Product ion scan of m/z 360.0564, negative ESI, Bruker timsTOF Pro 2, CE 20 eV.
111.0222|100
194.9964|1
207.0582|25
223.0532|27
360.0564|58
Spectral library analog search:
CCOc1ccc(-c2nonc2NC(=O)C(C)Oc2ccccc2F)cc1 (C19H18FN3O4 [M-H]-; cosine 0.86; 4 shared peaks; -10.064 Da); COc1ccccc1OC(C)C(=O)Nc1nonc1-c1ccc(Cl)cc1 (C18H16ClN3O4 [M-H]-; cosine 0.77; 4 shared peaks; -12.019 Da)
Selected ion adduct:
[M-H]-
What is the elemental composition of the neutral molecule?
C17H13ClFN3O3
Enter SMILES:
C(=O)(Nc1nonc1-c1ccc(Cl)cc1)C(C)Oc1ccc(F)cc1
